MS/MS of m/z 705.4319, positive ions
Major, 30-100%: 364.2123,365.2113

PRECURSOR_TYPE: [2M+Na]+. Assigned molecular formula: C19H27N5O. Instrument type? Bruker timsTOF Pro 2. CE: stepped 20/40 eV. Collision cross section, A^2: 255.6.
